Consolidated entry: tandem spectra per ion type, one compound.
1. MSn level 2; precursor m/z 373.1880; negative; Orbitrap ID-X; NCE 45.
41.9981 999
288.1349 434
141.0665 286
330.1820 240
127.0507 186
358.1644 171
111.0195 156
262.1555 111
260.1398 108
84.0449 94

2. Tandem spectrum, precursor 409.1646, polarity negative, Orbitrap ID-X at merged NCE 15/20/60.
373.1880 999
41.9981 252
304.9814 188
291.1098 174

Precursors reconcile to 374.1953 from 373.1880 as [M-H]-, 374.1952 from 409.1646 as [M+Cl]-.
- Determine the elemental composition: C19H26N4O4
- Product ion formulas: from the [M-H]- precursor, 330.1820 C18H24N3O3-, 288.1349 C15H18N3O3-, 141.0665 C6H9N2O2-, 127.0507 C5H7N2O2-, 41.9981 CNO-
- Give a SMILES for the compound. COc1ccccc1N1CCC(NC(=O)CN2C(=O)NC(C)(C)C2=O)CC1
